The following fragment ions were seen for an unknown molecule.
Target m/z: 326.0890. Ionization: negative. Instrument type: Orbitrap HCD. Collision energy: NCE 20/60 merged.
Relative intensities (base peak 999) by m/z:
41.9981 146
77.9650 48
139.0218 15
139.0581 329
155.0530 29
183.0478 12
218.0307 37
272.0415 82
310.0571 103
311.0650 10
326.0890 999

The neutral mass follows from [M-H]- as 326.0890 + 1.0073 = 327.0963 Da.
With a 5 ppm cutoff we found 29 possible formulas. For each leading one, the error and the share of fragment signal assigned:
C15H21NO3S2 0.0 ppm, 100%
C9H22N5O2PS2 +3.1 ppm, 100%
C12H19F2NO5S +3.3 ppm, 100%
Candidate C15H21NO3S2 preferred (0.0 ppm, RDBE 6); candidates such as C9H22N5O2PS2 achieve the same coverage only with more heteroatom kinds.
Which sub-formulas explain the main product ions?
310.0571 C14H16NO3S2-, loss of CH4
272.0415 C11H14NO3S2-, loss of C4H6
218.0307 C8H12NO2S2-, loss of C7H8O
139.0581 C8H11S-, loss of C7H9NO3S
77.9650 NO2S-, loss of C15H20OS
41.9981 CNO-, loss of C14H20O2S2; cyanate
Parts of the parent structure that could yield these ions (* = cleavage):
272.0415 *c1ccc(S(=O)(=O)NC(=O)C2CC=CCC2)s1
218.0307 *NS(=O)(=O)c1ccc(C(C)(C)C)s1
139.0581 *c1ccc(C(C)(C)C)s1
77.9650 *NS(*)(=O)=O
So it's c1(S(=O)(=O)NC(=O)C2CC=CCC2)ccc(C(C)(C)C)s1, which fits C15H21NO3S2.
